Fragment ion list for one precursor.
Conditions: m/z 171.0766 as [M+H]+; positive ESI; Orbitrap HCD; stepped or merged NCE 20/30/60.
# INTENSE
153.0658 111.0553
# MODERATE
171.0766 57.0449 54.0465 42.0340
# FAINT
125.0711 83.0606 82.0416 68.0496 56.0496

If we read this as [M+H]+, the neutral should be 171.0766 - 1.0073 = 170.0693 Da.
Searched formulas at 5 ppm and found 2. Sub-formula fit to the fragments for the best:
C7H10N2O3 +1.1 ppm, 100%
C5H12F2N2S +2.3 ppm, 14%
Anyone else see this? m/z 111.0553 fits C5H7N2O+ from C7H10N2O3 but nothing from C5H12F2N2S.
Looks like C7H10N2O3 is the answer: fragments fit, +1.1 ppm, RDBE 4.
Sub-formulas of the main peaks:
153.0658 C7H9N2O2+, loss of water (H2O)
111.0553 C5H7N2O+, loss of acetic acid (C2H4O2)
68.0496 C4H6N+, loss of C3H5NO3
57.0449 C2H5N2+, loss of C5H6O3
56.0496 C3H6N+, loss of C4H5NO3
54.0465 C4H6+, loss of C3H5N2O3
42.0340 C2H4N+, loss of C5H7NO3
The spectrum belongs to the C7H10N2O3 compound CC1=NNC(=O)C1CCC(=O)O.
